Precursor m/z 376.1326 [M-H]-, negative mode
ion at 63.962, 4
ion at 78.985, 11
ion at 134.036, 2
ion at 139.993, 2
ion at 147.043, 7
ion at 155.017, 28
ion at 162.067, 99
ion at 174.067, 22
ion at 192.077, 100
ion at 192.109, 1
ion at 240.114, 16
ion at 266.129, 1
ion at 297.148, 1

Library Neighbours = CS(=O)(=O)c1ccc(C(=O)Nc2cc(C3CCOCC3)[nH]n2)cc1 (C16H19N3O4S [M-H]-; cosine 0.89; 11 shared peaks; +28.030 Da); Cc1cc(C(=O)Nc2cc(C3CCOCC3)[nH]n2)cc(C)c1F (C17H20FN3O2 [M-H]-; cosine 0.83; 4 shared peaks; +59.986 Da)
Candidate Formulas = C9H22F3N9S2 (+1.9 ppm), C24H18F3N (+2.0 ppm), C18H23N3O4S (-2.8 ppm), C14H25ClN5O3P (+4.0 ppm), C14H26ClF2NO6 (-4.8 ppm); 51 CHNOPSFCl formulas within 5 ppm
Formula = C18H23N3O4S
Fragments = 240.114 C14H14N3O-; 192.077 C9H10N3O2-; 174.067 C9H8N3O-; 162.067 C8H8N3O-; 155.017 C7H7O2S-; 147.043 C7H5N3O-; 78.985 CH3O2S-; 63.962 O2S-
Rdbe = 9
Smiles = c1(S(C)(=O)=O)ccc(CC)c(C(=O)Nc2cc(C3CCOCC3)[nH]n2)c1
Instrument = Orbitrap ID-X
Collision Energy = NCE 60
